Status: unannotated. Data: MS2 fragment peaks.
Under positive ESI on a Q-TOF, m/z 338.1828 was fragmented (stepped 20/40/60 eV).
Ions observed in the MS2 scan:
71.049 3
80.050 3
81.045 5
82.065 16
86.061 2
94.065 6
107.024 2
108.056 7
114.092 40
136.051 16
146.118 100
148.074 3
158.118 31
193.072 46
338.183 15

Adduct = [M+H]+
Formula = C15H23N5O4
Smiles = COCC1CC(OC)CN1Cc1nc2c(=O)n(C)c(=O)n(C)c2[nH]1
